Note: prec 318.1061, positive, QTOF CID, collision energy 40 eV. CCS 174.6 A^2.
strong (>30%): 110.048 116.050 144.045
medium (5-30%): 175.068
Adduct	[M+H]+
Formula	C16H13F2N3O2
Fragments	175.068 C7H9F2N2O+, 110.048 C5H6N2O+
Smiles	O=C(Nc1cccnc1OCC(F)F)c1cccc2cc[nH]c12
